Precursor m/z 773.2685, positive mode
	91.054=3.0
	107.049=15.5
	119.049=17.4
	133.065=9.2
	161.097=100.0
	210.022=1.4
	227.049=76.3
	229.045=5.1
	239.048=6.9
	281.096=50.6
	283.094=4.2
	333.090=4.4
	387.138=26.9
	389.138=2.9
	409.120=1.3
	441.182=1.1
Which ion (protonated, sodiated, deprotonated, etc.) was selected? [2M+H]+. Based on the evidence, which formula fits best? C20H22N2O4S. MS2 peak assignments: 161.097 C11H13O+, 119.049 C8H7O+, 107.049 C7H7O+. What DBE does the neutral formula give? 11. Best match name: N-{[2-(cyclopropylmethoxy)phenyl]methyl}-1-oxo-1,2,3,4-tetrahydroisoquinoline-7-sulfonamide. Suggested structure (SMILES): O=C1NCCc2ccc(S(=O)(=O)NCc3ccccc3OCC3CC3)cc21. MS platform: Bruker timsTOF Pro 2. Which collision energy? 40 eV. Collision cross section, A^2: 264.6.
